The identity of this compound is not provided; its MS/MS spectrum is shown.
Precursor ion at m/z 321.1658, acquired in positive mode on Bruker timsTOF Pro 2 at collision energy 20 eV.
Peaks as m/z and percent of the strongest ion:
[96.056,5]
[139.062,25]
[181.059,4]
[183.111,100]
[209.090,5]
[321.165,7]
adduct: [M+H]+
neutral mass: 320.1572
formula: C12H19F3N6O
groups: tertiary amine; urea; trifluoromethyl
smiles: Cn1cnc(CNC(=O)N2CCCN(CC(F)(F)F)CC2)n1
